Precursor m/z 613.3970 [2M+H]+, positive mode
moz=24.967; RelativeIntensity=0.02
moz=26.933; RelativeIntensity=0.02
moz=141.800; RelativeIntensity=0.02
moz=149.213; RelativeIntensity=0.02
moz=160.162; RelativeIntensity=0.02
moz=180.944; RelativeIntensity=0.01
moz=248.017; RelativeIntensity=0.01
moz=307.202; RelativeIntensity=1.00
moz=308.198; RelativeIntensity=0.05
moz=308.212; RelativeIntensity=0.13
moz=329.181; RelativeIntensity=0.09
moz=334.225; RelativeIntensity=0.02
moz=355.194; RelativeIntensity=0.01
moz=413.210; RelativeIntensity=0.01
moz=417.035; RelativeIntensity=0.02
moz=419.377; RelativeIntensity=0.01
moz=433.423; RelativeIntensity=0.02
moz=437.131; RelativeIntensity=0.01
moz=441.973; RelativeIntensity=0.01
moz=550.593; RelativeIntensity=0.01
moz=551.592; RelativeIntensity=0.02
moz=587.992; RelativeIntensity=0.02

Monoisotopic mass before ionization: 306.1943
Which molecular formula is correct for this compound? C17H26N2O3
MS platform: Bruker timsTOF Pro 2
CE: 20 eV
CCS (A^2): 240.3
